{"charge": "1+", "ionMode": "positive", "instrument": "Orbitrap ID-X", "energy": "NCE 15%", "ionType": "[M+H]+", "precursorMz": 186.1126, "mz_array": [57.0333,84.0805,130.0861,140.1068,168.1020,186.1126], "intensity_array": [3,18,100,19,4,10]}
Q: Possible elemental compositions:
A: C9H15NO3 (+0.7 ppm)
Q: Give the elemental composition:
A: C9H15NO3
Q: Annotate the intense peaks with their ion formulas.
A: 168.1020 C9H14NO2+, 140.1068 C8H14NO+, 130.0861 C6H12NO2+, 84.0805 C5H10N+, 57.0333 C3H5O+
Q: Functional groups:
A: carboxylic acid, amide, piperidine
Q: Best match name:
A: 1-propanoylpiperidine-2-carboxylic acid
Q: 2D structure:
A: C1CCCN(C(=O)CC)C1C(=O)O
